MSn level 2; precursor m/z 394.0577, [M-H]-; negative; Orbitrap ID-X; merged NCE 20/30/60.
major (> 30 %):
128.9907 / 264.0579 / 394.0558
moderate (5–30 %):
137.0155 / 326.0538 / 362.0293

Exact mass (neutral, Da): 395.0648. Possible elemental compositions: C18H13ClF3N3O2 (+0.3 ppm), C9H17F3N5O5PS (+2.4 ppm), C12H24Cl2NO7P (-4.5 ppm); 94 CHNOPSFCl formulas within 5 ppm. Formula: C18H13ClF3N3O2. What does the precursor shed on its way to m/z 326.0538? CH5ClO. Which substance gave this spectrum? Bay 41-4109 racemate. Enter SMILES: COC(=O)C1=C(C)NC(c2ncc(F)cc2F)=NC1c1ccc(F)cc1Cl.
